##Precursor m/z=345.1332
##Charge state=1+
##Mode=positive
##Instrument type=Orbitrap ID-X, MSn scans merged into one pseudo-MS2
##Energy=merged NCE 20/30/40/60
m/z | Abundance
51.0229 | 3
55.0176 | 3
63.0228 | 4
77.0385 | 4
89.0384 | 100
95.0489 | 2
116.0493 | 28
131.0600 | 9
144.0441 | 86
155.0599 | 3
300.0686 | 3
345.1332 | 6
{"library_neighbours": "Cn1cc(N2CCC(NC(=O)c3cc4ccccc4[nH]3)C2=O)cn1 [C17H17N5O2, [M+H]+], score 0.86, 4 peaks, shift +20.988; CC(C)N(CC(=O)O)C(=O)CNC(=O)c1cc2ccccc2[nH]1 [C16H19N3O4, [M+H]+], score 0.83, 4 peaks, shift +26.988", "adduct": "[M+H]+", "candidate_formulas": "C17H22F2O3S (+0.4 ppm), C15H24F4S2 (+1.1 ppm), C17H20ClF3N2 (-2.3 ppm), C12H17F5N4O2 (-3.6 ppm), C20H16N4O2 (-4.1 ppm); 40 CHNOPSFCl formulas within 5 ppm", "formula": "C20H16N4O2", "precursor_ion": "C20H17N4O2+", "fragments": "155.0599 C10H7N2+, 144.0441 C9H6NO+, 131.0600 C8H7N2+, 116.0493 C8H6N+, 77.0385 C6H5+", "smiles": "O=C(c1cc2ccccc2[nH]1)N1CC(c2nc(-c3ccccc3)no2)C1"}
